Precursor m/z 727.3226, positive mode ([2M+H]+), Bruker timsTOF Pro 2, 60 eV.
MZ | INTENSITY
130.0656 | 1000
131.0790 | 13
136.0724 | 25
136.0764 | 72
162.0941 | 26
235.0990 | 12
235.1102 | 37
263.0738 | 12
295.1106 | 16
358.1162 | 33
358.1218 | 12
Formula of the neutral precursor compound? C21H21N3O3
Anyone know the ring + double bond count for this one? 13
Structure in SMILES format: COc1ccccc1N1CC(C(=O)NCc2cc3ccccc3[nH]2)CC1=O
